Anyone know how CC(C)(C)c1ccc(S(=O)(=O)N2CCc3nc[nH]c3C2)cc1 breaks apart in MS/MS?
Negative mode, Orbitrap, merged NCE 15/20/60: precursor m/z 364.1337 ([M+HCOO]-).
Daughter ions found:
44.998 7, 93.045 100, 318.127 74
